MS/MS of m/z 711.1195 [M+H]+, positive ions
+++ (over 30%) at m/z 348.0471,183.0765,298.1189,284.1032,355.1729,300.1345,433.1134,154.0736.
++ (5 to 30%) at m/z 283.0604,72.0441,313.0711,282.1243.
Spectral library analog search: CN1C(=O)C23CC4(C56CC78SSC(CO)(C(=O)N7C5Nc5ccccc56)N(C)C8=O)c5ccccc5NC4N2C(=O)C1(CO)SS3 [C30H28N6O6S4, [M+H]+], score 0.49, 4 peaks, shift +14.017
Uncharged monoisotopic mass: 710.1110
Formula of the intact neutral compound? C31H30N6O6S4
Fragmentation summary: 348.0471 C15H14N3O3S2+, 282.1243 C16H16N3O2+, 183.0765 C8H11N2O3+, 154.0736 C7H10N2O2+, 72.0441 C3H6NO+
Q: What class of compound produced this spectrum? Indoles and derivatives / Pyrroloindoles
Common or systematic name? Chetomin
Candidate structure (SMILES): CN1C(=O)C2(Cc3cn(C45CC67SSC(CO)(C(=O)N6C4Nc4ccccc45)N(C)C7=O)c4ccccc34)SSC1(CO)C(=O)N2C
Source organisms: Chaetomium globosum, Chaetomium elatum, Chaetomium cochliodes
MS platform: Orbitrap ID-X, MSn scans merged into one pseudo-MS2
Which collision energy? NCE 15/20/40/60 merged
